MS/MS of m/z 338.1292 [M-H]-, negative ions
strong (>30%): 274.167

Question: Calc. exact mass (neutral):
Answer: 339.1365
Question: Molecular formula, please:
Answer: C14H21N5O3S
Question: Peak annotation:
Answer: 274.167 C14H20N5O-
Question: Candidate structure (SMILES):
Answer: CN1CCN(C(=O)Nc2ccc3c(c2)N(C)S(=O)(=O)N3C)CC1
Question: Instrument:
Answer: Orbitrap ID-X
Question: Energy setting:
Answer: NCE 20
